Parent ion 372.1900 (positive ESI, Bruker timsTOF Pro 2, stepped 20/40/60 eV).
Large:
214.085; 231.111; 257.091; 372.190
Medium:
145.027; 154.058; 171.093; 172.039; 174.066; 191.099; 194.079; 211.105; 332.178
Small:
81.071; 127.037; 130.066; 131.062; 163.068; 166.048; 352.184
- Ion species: [M+H]+
- Neutral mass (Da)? 371.1821
- Precursor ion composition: C18H25F3N3O2+
- Identify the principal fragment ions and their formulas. 332.178 C18H23FN3O2+; 257.091 C12H12F3N2O+; 231.111 C11H14F3N2+
- Deduce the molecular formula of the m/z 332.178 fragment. C18H23FN3O2+
- Anyone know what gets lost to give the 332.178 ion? F2H2
- State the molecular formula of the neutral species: C18H24F3N3O2
- Rings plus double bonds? 7
- Can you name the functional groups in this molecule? alcohol, aniline nitrogen, urea, benzene ring, pyrrolidine, trifluoromethyl
- SMILES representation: FC(F)(F)c1ccccc1N1CCC(NC(=O)NC2CCC(O)CC2)C1
- Exam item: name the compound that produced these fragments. 1-(4-hydroxycyclohexyl)-3-{1-[2-(trifluoromethyl)phenyl]pyrrolidin-3-yl}urea
